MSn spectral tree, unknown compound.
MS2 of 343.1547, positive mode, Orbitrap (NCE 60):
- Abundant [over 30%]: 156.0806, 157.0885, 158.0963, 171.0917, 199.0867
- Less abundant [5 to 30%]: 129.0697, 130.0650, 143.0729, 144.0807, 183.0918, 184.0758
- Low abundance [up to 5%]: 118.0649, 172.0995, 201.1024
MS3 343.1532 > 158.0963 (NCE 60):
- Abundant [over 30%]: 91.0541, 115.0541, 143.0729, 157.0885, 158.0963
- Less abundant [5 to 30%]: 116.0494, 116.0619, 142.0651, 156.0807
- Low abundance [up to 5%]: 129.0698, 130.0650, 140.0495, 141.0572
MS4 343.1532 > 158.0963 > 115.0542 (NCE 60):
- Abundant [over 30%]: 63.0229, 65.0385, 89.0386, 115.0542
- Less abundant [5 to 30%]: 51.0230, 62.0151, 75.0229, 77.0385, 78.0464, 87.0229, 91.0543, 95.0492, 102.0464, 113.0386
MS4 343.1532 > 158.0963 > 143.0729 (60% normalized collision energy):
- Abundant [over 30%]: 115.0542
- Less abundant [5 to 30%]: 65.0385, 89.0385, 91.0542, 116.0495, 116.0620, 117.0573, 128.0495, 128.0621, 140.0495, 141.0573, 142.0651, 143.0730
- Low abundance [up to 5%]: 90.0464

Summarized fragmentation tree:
C21H19N4O+ -(C10H7N3O)-> C11H12N+ -(C2H5N)-> C9H7+
C21H19N4O+ -(C10H7N3O)-> C11H12N+ -(CH3)-> C10H9N+
1. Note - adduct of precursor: [M+H]+
2. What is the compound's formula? C21H18N4O
3. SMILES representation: Cc1ccc2nc(C)c(C(=O)NN=Cc3c[nH]c4ccccc34)cc2c1
